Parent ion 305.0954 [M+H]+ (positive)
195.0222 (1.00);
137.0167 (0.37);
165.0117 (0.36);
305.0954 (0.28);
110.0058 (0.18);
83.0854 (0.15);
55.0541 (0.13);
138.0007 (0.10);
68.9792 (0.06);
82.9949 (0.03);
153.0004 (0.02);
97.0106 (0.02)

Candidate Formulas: C15H16N2O3S (-0.1 ppm), C10H17ClN6OS (+2.7 ppm), C9H17N6O2PS (+3.3 ppm), C8H19ClFN4O3P (+4.6 ppm); 31 CHNOPSFCl formulas within 5 ppm
Formula: C15H16N2O3S
Fragments: 195.0222 C8H7N2O2S+, 165.0117 C7H5N2OS+, 138.0007 C6H4NOS+, 137.0167 C6H5N2S+, 83.0854 C6H11+, 55.0541 C4H7+
Groups: amide; benzene ring; thiazole
Smiles: O=C(Nc1nc2cc3c(cc2s1)OCO3)C1CCCCC1
Instrument: Orbitrap ID-X, MSn scans merged into one pseudo-MS2
Collision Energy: NCE 20/30/40/60 merged
